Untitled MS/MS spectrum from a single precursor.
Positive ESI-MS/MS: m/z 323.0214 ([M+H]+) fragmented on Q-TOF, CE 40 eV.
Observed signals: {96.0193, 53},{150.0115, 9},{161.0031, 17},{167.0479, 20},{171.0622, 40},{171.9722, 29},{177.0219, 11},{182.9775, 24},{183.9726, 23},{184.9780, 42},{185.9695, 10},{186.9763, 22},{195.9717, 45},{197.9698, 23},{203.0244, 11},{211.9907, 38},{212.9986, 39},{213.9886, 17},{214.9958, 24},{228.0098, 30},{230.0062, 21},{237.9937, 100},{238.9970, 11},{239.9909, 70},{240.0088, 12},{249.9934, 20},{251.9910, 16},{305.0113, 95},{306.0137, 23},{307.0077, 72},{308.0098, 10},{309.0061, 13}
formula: C12H8Cl2N6O
smiles: O=C(Nc1cc(-c2cc(Cl)cc(Cl)c2)[nH]n1)c1c[nH]nn1
